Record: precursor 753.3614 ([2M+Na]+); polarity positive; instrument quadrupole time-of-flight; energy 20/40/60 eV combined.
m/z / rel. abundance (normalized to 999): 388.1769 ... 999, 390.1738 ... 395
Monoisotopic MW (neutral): 365.1870. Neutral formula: C19H28ClN3O2.
